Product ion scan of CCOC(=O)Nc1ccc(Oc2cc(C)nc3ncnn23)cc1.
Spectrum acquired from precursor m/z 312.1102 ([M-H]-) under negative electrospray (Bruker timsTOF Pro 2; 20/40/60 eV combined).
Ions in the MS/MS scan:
107.037 = 7 [C4H3N4-] | 109.016 = 2 | 148.039 = 2 [C8H6NO2-] | 149.047 = 100 [C6H5N4O-] | 158.037 = 3 | 266.068 = 55 [C13H8N5O2-] | 312.111 = 2 [C15H14N5O3-]
Collision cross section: 181.2
